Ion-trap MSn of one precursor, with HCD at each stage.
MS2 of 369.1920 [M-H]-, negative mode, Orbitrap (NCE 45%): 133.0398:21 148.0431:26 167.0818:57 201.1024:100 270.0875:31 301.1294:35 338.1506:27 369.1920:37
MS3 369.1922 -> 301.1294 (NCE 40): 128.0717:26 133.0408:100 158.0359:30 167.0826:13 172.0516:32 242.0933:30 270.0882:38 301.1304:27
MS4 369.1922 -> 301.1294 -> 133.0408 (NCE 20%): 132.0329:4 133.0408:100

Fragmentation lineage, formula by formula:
C20H25N4O3- -(C5H8)-> C15H17N4O3- -(C8H12N2O2)-> C7H5N2O-
FORMULA	C20H26N4O3
SMILES	CNC(=O)C1CCCCN1C(=O)c1ccc2c(c1)[nH]c(=O)n2C1CCCC1
